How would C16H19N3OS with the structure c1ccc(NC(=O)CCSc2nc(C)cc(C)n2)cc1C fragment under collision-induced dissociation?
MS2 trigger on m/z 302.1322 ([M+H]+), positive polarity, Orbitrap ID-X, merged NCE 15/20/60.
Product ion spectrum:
abundant, >30%: 141.0480 [C6H9N2S+] | less abundant, 5-30%: 302.1322 [C16H20N3OS+], 162.0913 [C10H12NO+], 108.0804 [C7H10N+], 82.0648, 120.0805 [C8H10N+], 125.0707, 195.0587 [C9H11N2OS+], 62.0183 [C2H6S+], 55.0176 [C3H3O+] | low abundance, <5%: 124.0212 [C6H6NS+], 106.0648 [C7H8N+], 134.0598 [C8H8NO+], 144.0805 [C10H10N+], 109.0644
